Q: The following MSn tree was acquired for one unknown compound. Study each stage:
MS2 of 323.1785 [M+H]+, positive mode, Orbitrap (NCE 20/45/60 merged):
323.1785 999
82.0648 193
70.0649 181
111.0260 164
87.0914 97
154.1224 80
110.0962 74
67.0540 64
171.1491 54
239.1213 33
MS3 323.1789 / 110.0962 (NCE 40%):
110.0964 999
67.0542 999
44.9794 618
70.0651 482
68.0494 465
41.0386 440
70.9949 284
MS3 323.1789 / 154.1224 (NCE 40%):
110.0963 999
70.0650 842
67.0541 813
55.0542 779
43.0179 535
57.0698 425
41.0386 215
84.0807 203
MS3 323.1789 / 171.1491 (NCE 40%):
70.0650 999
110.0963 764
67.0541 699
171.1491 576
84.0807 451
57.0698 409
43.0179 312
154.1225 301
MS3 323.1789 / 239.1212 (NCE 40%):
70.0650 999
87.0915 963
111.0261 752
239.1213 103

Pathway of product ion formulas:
C17H27N2O2S+, minus C10H15NO2S gives C7H12N+
C17H27N2O2S+, minus C8H11NOS gives C9H16NO+
C17H27N2O2S+, minus C8H8OS gives C9H19N2O+
C17H27N2O2S+, minus C5H8O gives C12H19N2OS+
1. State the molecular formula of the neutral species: C17H26N2O2S
2. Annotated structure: Cc1ccsc1CCC(=O)NC1CCN(C2CCOCC2)C1
